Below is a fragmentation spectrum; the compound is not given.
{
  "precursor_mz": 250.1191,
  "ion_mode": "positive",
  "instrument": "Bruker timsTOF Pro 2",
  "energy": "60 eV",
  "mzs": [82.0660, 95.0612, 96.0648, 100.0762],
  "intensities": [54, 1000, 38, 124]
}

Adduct [M+H-NH3]+ -> M = 250.1191 + 16.0193 = 266.1384 Da
Mass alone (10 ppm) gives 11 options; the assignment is C12H18N4O3, error +1.8 ppm, RDBE 6.
Sub-formulas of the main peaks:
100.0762 C5H10NO+, loss of C7H6N2O2; methylene-morpholinium
95.0612 C5H7N2+, loss of C7H9NO3
82.0660 C5H8N+, loss of C7H8N2O3
Annotation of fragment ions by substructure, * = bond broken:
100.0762 *C1C(C)OCCN1*
95.0612 *Cc1cnn(C)c1
What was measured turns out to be NC(=O)C1C(C)OCCN1C(=O)Cc1cnn(C)c1, i.e. C12H18N4O3.
